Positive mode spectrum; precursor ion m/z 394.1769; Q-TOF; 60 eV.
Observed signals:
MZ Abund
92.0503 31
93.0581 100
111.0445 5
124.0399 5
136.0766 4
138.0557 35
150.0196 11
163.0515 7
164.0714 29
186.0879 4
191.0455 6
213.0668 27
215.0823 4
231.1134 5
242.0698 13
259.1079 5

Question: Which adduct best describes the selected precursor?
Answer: [M+H]+
Question: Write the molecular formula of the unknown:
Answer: C22H23N3O4
Question: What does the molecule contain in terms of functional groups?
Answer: amide; methoxy; benzene ring; pyridine
Question: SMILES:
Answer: COc1ccc(NC(=O)c2noc3c2CCCCC3)cc1OCc1cccnc1
